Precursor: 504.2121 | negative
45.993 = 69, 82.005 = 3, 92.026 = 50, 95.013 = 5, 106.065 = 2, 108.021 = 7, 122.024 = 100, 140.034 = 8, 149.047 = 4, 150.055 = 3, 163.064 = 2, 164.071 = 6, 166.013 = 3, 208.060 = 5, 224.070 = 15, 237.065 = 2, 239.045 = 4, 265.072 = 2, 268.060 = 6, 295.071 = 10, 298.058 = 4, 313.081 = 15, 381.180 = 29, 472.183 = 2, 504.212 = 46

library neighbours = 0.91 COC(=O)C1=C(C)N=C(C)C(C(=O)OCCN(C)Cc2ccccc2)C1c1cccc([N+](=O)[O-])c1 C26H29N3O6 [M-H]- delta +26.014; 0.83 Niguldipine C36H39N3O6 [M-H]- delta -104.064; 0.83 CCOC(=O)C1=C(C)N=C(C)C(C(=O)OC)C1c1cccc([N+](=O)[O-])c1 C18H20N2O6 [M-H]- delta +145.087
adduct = [M-H]-
formula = C28H31N3O6
fragments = 381.180 C22H25N2O4-, 313.081 C16H13N2O5-, 295.071 C16H11N2O4-, 268.060 C15H10NO4-, 224.070 C14H10NO2-, 164.071 C9H10NO2-, 122.024 C6H4NO2-, 45.993 NO2-
class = Organoheterocyclic compounds > Piperidines > Benzylpiperidines
name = Benidipine
smiles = COC(=O)C1=C(C)NC(C)=C(C(=O)OC2CCCN(Cc3ccccc3)C2)C1c1cccc([N+](=O)[O-])c1
instrument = Orbitrap ID-X
collision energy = NCE 20/30/60 merged
